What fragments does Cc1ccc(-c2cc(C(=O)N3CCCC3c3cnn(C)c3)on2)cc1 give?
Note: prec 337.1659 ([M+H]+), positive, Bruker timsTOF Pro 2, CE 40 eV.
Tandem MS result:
158.0605 : 100 = C10H8NO+
135.0921 : 60 = C8H11N2+
130.0654 : 48 = C9H8N+
91.0544 : 16 = C7H7+
94.0655 : 14 = C6H8N+
95.0615 : 12 = C5H7N2+
133.0759 : 10 = C8H9N2+
108.0807 : 8 = C7H10N+
178.0975 : 6 = C9H12N3O+
120.0683 : 5 = C7H8N2+
93.0572 : 5 = C6H7N+
103.0546 : 3
